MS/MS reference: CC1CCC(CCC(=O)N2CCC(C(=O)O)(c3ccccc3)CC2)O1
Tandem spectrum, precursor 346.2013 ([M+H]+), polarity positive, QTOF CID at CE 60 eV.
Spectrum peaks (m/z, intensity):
128.0629:100[C10H8+] 81.0708:59[C6H9+] 91.0551:55[C7H7+] 95.0862:53[C7H11+] 143.0864:48[C11H11+] 160.1126:44[C11H14N+] 117.0704:41[C9H9+] 115.0547:35[C9H7+] 79.0549:35[C6H7+] 131.0863:34[C10H11+] 105.0704:27[C8H9+] 127.0544:18[C10H7+] 158.0966:13[C11H12N+] 93.0708:11[C7H9+] 77.0397:11[C6H5+] 103.0551:10[C8H7+] 186.0926:9[C12H12NO+] 141.0705:7[C11H9+] 105.0338:7[C7H5O+]
